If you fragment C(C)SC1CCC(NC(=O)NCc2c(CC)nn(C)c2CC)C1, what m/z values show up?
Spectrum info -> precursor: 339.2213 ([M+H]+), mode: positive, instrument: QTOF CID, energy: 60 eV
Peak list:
151.124 <1.00> C9H15N2+
123.092 <0.72> C7H11N2+
139.123 <0.43> C8H15N2+
136.099 <0.26> C8H12N2+
111.092 <0.22> C6H11N2+
135.092 <0.21> C8H11N2+
137.107 <0.19> C8H13N2+
194.129 <0.19> C10H16N3O+
121.077 <0.15> C7H9N2+
109.076 <0.10> C6H9N2+
83.061 <0.09> C4H7N2+
82.065 <0.06> C5H8N+
95.060 <0.04> C5H7N2+
108.069 <0.04> C6H8N2+
80.050 <0.03> C5H6N+
166.098 <0.03> C8H12N3O+
94.065 <0.03> C6H8N+
70.065 <0.03> C4H8N+
96.081 <0.02> C6H10N+
108.081 <0.02> C7H10N+
Ion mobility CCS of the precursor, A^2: 190.0
